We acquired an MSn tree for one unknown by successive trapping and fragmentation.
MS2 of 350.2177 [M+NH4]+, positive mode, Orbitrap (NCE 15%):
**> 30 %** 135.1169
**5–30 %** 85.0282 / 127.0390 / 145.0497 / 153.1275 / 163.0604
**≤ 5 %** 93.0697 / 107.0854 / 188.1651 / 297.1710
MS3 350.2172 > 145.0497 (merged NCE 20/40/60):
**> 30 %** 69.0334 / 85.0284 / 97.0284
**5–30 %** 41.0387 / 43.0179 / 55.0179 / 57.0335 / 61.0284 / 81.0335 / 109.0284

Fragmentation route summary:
C16H32NO7+ -(C10H23NO3)-> C6H9O4+
1. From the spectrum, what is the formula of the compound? C16H28O7
2. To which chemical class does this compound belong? Terpene glycosides
3. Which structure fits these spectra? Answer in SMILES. CC(C)C1(OC2OC(CO)C(O)C(O)C2O)CC=C(CO)CC1
